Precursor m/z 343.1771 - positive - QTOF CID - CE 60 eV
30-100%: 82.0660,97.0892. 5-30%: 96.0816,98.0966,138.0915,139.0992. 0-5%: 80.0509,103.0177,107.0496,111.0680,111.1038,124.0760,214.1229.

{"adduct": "[M+H]+", "neutral_mass": "342.1692", "fragments": "214.1229 C14H16NO+; 138.0915 C8H12NO+; 124.0760 C7H10NO+; 107.0496 C7H7O+; 98.0966 C6H12N+; 97.0892 C6H11N+; 96.0816 C6H10N+; 82.0660 C5H8N+", "formula": "C18H22N4O3", "groups": "amide; benzene ring; piperidine; pyrazole", "smiles": "NC(=O)c1ccc(OCC(=O)N2CCCCC2Cn2cccn2)cc1"}
